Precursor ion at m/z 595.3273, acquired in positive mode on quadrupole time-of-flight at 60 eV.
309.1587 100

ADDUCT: [2M+Na]+
FORMULA: C17H22N2O2
PRECURSOR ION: C34H44N4NaO4+
